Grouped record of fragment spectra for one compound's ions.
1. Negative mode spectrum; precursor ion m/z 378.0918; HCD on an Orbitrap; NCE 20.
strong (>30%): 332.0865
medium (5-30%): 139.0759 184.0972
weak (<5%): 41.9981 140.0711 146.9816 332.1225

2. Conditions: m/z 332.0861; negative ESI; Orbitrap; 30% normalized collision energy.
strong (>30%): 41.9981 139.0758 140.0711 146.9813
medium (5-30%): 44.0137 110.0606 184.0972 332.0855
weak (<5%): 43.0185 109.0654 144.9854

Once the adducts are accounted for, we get 333.0936 from 378.0918 as [M+HCOO]-, 333.0934 from 332.0861 as [M-H]-.
Question: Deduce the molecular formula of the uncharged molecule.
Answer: C15H18ClF2NO3
Question: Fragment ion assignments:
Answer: from the [M-H]- precursor, 146.9813 C6H2ClF2-, 140.0711 C7H10NO2-, 139.0758 C8H11O2-, 44.0137 CH2NO-, 41.9981 CNO-
Question: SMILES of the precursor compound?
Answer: O=C(NC(CCO)C1CCOCC1)c1cc(F)c(F)cc1Cl
